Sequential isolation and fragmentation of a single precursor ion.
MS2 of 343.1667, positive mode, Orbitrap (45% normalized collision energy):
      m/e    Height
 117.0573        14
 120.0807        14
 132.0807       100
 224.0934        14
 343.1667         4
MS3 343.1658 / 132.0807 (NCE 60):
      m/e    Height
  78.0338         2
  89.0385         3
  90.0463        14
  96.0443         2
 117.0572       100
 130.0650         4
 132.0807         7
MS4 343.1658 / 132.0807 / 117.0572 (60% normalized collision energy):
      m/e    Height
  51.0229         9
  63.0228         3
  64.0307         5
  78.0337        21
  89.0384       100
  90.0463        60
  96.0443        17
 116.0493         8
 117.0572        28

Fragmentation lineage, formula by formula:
C20H19N6+, minus C11H9N5 gives C9H10N+, minus CH3 gives C8H7N+
Adduct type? [M+H]+. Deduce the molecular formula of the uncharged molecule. C20H18N6. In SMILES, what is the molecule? c1ccc(-n2ncc3c(N4CCC(c5ccccn5)C4)ncnc32)cc1.
